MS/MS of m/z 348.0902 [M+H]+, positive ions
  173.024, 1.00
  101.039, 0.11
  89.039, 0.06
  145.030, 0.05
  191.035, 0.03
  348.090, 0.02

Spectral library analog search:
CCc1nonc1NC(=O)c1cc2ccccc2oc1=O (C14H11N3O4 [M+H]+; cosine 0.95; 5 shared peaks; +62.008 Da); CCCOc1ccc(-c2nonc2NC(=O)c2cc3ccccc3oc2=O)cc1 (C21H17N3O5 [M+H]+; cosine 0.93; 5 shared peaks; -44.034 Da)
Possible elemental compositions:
C17H17NO5S (+0.5 ppm), C19H19Cl2NO (-4.2 ppm), C13H16F2N3O4P (-5.0 ppm), C11H17ClF3N3O4 (-8.8 ppm); 85 CHNOPSFCl formulas within 10 ppm
Best-fit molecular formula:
C17H17NO5S
Elemental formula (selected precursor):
C17H18NO5S+
Functional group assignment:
amide; sulfone; benzene ring
Proposed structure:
C1CC(N(C(=O)c2cc3ccccc3oc2=O)C2CC2)CS1(=O)=O
Which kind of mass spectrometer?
Bruker timsTOF Pro 2
Energy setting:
20/40/60 eV combined
Collision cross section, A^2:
175.7
